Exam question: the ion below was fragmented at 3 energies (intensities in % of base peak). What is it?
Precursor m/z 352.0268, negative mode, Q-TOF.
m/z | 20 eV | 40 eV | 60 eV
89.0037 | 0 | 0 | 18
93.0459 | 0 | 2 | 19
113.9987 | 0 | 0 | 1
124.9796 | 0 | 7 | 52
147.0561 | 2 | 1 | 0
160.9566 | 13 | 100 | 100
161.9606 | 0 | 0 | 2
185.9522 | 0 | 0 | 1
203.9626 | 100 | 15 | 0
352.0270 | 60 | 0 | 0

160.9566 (C6H3Cl2O-) becomes the base peak at high energy, while 203.9626 (C7H4Cl2NO2-) holds that role at low energy.
Adduct: [M-H]-
Fragments: 203.9626 C7H4Cl2NO2-; 160.9566 C6H3Cl2O-; 124.9796 C6H2ClO-; 93.0459 C5H5N2-; 89.0037 C6HO-
Formula: C15H13Cl2N3O3
Smiles: O=C(CCNC(=O)c1c(O)cc(Cl)cc1Cl)Nc1ccncc1
